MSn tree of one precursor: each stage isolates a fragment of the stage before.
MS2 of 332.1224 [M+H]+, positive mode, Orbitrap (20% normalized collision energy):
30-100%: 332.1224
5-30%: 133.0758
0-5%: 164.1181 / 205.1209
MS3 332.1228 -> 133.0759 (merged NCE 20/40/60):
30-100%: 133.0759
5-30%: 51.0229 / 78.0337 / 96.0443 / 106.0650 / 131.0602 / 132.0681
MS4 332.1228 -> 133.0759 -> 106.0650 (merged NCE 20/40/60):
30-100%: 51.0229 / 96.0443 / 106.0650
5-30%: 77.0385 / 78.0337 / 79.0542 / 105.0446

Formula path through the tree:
C17H19FN3OS+ -(C9H10FNOS)-> C8H9N2+ -(CHN)-> C7H8N+
1. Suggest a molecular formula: C17H18FN3OS
2. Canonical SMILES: CN(C(=O)CSc1ccc(F)cc1)C1CN(c2ccccn2)C1
